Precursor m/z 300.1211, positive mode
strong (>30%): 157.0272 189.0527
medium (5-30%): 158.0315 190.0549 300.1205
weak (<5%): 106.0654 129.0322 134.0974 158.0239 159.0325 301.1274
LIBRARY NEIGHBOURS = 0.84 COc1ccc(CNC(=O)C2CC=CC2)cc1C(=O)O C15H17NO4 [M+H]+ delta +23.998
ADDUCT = [M+Na]+
FORMULA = C15H19NO4
FRAGMENTS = 189.0527 C9H10NaO3+; 157.0272 C8H6NaO2+
SMILES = COC(C(=O)N1CCCCC1C(=O)O)c1ccccc1
INSTRUMENT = Bruker timsTOF Pro 2
COLLISION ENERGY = 20 eV
CCS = 171.9
